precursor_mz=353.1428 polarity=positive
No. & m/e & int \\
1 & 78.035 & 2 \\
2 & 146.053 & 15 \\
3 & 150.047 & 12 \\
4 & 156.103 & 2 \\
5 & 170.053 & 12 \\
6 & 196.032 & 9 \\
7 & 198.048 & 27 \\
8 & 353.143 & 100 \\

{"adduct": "[M+H]+", "neutral_mass": "352.1347", "candidate_formulas": "C16H18F2N4O3 (+2.3 ppm), C18H24O5S (+3.1 ppm), C8H23ClF2N8OS (-4.8 ppm), C16H18F6N2 (-5.4 ppm), C12H25N4O4PS (+6.0 ppm); 76 CHNOPSFCl formulas within 10 ppm", "formula": "C16H18F2N4O3", "fragments": "198.048 C8H6F2N3O+; 196.032 C8H4F2N3O+; 170.053 C7H6F2N3+; 150.047 C7H5FN3+", "smiles": "n12cc(C(=O)N3CCOC4(CCOCC4)C3)ccc1nnc2C(F)F", "name": "4-[3-(difluoromethyl)-[1,2,4]triazolo[4,3-a]pyridine-6-carbonyl]-1,9-dioxa-4-azaspiro[5.5]undecane", "instrument": "Bruker timsTOF Pro 2", "collision_energy": "stepped 20/40/60 eV", "ccs": "184.0"}
